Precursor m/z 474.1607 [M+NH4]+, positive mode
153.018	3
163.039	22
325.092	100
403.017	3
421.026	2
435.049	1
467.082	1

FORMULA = C20H24O12
FRAGMENTS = 325.092 C15H17O8+; 163.039 C9H7O3+
NP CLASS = Shikimates and Phenylpropanoids > Coumarins
SMILES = O=c1ccc2ccc(OC3OC(COC4OCC(O)(CO)C4O)C(O)C(O)C3O)cc2o1
NAME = apiosylskimmin
INSTRUMENT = Orbitrap ID-X
COLLISION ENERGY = NCE 15%
